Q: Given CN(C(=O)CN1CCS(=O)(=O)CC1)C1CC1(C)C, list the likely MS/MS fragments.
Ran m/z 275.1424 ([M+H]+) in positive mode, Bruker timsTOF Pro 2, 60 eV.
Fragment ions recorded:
[
m/z = 82.066 height = 27 label = C5H8N+
m/z = 83.073 height = 14 label = C5H9N+
m/z = 104.017 height = 8 label = C3H6NOS+
m/z = 120.012 height = 13 label = C3H6NO2S+
m/z = 148.044 height = 100 label = C5H10NO2S+
]
Ion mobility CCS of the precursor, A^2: 166.8
